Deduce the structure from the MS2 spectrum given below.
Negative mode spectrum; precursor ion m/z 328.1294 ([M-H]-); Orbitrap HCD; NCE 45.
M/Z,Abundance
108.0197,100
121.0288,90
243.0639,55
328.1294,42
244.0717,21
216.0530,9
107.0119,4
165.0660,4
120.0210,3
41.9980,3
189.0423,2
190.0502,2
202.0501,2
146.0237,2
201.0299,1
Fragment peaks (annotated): 244.0717 C12H10N3O3-; 165.0660 C8H9N2O2-; 121.0288 C7H5O2-; 108.0197 C4H2N3O-; 107.0119 C4HN3O-. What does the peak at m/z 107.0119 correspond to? C4HN3O-. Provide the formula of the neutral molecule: C17H19N3O4. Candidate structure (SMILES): COC(=O)c1ccc(C(=O)Nc2cnn(C3CCOCC3)c2)cc1.
